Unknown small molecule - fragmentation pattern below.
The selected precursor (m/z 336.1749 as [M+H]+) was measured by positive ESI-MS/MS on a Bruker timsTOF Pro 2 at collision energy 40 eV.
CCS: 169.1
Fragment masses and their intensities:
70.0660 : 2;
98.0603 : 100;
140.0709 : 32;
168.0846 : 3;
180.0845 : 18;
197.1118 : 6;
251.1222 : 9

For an [M+H]+ ion, the uncharged species has mass 336.1749 - 1.0073 = 335.1676 Da.
For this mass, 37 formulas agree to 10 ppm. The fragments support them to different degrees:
C14H26FN3O3S -0.8 ppm, 94%
C17H25N3O2S +2.6 ppm, 99%
C14H21N7O3 -8.8 ppm, 90%
Fragment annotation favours C17H25N3O2S, with a +2.6 ppm error and RDBE of 7.
How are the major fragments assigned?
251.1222 C13H19N2OS+, loss of C4H7NO
197.1118 C10H17N2S+, loss of C7H9NO2
180.0845 C10H14NS+, loss of C7H12N2O2
168.0846 C9H14NS+, loss of C8H12N2O2
140.0709 C7H10NO2+, loss of C10H16N2S
98.0603 C5H8NO+, loss of C12H18N2OS
Which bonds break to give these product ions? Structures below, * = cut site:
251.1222 *CCC(=O)N1CCCC(c2nc(C)c(C)s2)C1
197.1118 *N1CCCC(c2nc(C)c(C)s2)C1
180.0845 *CCCC(C*)c1nc(C)c(C)s1
140.0709 *C(=O)CCN1CCCC1=O
These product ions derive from Cc1nc(C2CCCN(C(=O)CCN3CCCC3=O)C2)sc1C, molecular formula C17H25N3O2S.
